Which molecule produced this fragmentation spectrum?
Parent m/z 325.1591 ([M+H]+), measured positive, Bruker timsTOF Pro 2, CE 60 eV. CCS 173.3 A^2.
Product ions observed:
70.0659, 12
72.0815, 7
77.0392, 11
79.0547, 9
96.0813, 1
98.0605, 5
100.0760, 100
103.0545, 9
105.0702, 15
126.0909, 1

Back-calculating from [M+H]+, 325.1591 - 1.0073 yields a neutral mass of 324.1518 Da.
formula_candidates=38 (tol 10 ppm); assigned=C16H24N2O3S; error=+3.3 ppm; rdbe=6
Reading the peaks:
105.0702 C8H9+, loss of C8H16N2O3S
100.0760 C5H10NO+, loss of C11H15NO2S; methylene-morpholinium
79.0547 C6H7+, loss of C10H18N2O3S
77.0392 C6H5+, loss of C10H20N2O3S; phenyl
70.0659 C4H8N+, loss of C12H17NO3S
With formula C16H24N2O3S, the structure that explains the spectrum is C(C)c1ccccc1S(=O)(=O)N1CC(CN2CCOCC2)C1.
